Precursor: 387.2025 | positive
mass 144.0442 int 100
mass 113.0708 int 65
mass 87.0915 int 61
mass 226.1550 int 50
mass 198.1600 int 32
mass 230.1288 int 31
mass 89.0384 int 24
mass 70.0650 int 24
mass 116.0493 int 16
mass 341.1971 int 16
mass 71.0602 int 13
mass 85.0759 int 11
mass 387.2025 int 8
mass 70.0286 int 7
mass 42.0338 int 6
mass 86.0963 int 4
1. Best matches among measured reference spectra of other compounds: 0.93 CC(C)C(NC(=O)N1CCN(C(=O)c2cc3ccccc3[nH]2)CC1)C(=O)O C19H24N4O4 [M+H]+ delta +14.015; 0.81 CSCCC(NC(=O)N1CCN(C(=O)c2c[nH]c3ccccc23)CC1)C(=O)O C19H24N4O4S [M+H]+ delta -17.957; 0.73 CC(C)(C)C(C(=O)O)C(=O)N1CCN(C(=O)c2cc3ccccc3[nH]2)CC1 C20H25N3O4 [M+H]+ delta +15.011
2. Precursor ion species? [M+H]+
3. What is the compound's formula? C20H26N4O4
4. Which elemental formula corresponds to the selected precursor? C20H27N4O4+
5. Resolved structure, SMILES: CCC(C)C(NC(=O)N1CCN(C(=O)c2cc3ccccc3[nH]2)CC1)C(=O)O
6. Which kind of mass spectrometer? Orbitrap ID-X, MSn scans merged into one pseudo-MS2
7. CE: stepped or merged NCE 15/20/40/60
